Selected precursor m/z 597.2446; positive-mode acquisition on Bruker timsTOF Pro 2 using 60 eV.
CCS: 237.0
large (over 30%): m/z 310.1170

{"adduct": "[2M+Na]+", "formula": "C15H17N3O3"}
